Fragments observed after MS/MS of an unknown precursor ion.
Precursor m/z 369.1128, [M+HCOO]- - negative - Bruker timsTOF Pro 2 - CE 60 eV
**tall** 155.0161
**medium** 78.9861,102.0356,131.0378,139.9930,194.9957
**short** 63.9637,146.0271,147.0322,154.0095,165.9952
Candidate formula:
C15H20N2O4S
Annotated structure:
c1(S(C)(=O)=O)ccc(CNC(=O)N2CC3CCC(C2)O3)cc1
